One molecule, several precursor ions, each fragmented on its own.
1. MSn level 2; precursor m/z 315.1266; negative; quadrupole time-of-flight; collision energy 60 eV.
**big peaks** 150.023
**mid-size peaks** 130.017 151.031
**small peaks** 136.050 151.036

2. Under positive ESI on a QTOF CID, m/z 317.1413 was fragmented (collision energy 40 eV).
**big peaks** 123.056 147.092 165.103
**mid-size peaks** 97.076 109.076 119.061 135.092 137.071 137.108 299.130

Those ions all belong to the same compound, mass 316.1339 from 315.1266 as [M-H]-, 316.1340 from 317.1413 as [M+H]+.
Question: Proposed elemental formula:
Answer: C16H17FN4O2
Question: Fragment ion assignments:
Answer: from the [M-H]- precursor, 151.031 C7H4FN2O-; 150.023 C7H3FN2O-; 130.017 C7H2N2O-
Question: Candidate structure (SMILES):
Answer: CCn1ccnc1C1OCCC1Nc1nc2cc(F)ccc2o1
